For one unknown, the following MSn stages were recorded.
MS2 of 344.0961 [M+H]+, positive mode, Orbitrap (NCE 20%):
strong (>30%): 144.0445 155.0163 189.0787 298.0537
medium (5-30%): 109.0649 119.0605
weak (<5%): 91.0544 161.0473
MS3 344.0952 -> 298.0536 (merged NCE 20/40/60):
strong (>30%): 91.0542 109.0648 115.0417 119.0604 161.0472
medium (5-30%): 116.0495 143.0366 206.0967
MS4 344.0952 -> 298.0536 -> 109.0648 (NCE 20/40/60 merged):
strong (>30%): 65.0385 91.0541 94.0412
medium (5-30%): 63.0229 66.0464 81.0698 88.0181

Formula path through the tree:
C18H18NO4S+ -(C2H6O)-> C16H12NO3S+
- Best-fit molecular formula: C18H17NO4S
- Inferred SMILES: CCOC(=O)c1cc2ccccc2n1S(=O)(=O)c1ccc(C)cc1
- Identify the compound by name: NOD-IN-1
